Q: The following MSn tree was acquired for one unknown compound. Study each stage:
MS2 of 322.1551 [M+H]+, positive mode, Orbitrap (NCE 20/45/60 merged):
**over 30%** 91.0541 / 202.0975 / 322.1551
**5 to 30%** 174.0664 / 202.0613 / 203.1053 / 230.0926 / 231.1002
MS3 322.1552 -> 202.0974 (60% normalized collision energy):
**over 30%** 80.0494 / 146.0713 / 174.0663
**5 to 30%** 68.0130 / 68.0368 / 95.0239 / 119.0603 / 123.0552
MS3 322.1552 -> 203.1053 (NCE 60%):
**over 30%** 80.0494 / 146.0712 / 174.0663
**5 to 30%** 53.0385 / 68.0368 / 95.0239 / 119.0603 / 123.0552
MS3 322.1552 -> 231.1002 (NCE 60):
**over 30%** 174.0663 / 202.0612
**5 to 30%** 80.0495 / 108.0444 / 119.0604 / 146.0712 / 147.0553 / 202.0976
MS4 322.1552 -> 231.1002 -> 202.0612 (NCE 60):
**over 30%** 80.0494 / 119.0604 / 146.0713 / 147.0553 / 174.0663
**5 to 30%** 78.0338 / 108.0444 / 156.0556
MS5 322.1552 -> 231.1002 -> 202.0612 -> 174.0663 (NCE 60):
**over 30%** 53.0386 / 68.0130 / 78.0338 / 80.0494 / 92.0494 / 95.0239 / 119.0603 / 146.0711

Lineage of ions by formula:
C19H20N3O2+ -(C8H8O)-> C11H12N3O+
C19H20N3O2+ -(C8H7O)-> C11H13N3O+
C19H20N3O2+ -(C7H7)-> C12H13N3O2+ -(C2H5)-> C10H8N3O2+ -(CO)-> C9H8N3O+
formula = C19H19N3O2
smiles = CCn1ccnc(Nc2ccc(OCc3ccccc3)cc2)c1=O
